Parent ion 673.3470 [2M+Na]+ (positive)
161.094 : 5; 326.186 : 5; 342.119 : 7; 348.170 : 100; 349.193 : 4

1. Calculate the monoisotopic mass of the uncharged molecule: 325.1790
2. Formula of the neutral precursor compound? C19H23N3O2
3. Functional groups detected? amide; methoxy; benzene ring; pyridine
4. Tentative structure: COc1ccc(C(NC(=O)c2ccnc(N(C)C)c2)C2CC2)cc1
5. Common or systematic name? N-[cyclopropyl(4-methoxyphenyl)methyl]-2-(dimethylamino)pyridine-4-carboxamide
6. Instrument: Bruker timsTOF Pro 2
7. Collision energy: 40 eV
8. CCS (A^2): 258.0
